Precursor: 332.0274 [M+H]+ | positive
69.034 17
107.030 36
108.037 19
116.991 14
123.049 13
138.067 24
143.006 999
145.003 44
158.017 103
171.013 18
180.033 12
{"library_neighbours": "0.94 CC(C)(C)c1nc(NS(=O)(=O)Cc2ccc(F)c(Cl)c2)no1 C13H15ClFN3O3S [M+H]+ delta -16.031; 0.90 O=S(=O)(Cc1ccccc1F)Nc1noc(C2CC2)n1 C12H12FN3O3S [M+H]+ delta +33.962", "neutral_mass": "331.0194", "formula": "C12H11ClFN3O3S", "fragments": "143.006 C7H5ClF+; 107.030 C7H4F+", "smiles": "O=S(=O)(Cc1ccc(F)c(Cl)c1)Nc1noc(C2CC2)n1", "instrument": "Bruker timsTOF Pro 2", "collision_energy": "40 eV", "ccs": "161.0"}
